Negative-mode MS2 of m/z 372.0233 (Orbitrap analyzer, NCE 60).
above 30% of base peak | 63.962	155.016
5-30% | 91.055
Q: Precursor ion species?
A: [M+Cl]-
Q: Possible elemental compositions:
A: C16H16ClNO3S (-0.1 ppm), C12H14F3N3OS2 (+2.6 ppm), C10H17ClN5O2PS (+2.9 ppm); 46 CHNOPSFCl formulas within 5 ppm
Q: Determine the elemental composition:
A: C16H16ClNO3S
Q: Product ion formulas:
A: 91.055 C7H7-, 63.962 O2S-
Q: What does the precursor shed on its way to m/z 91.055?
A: C9H9Cl2NO3S
Q: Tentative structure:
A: Cc1ccc(S(=O)(=O)CCC(=O)Nc2ccc(Cl)cc2)cc1
Q: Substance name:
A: N-(4-chlorophenyl)-3-[(4-methylphenyl)sulfonyl]propanamide
